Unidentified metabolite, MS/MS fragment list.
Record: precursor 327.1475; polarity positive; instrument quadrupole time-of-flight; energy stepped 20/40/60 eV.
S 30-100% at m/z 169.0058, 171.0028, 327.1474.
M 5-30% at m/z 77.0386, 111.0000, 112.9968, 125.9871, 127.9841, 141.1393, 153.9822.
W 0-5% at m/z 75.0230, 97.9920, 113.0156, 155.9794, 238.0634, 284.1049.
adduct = [M+H]+
formula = C16H23ClN2O3
smiles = CCC(CO)N1CCN(C(=O)c2cc(Cl)ccc2OC)CC1
